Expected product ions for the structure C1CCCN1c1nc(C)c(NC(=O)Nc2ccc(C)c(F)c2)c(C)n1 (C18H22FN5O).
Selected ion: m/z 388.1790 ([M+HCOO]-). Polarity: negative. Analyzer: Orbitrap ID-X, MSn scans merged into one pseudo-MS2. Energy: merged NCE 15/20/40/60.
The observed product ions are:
intense (above 30% of base peak) at m/z 124.0566.
moderate (5-30%) at m/z 191.1299, 217.1092, 342.1735.
faint (below 5%) at m/z 104.0505, 136.0751, 187.0624.
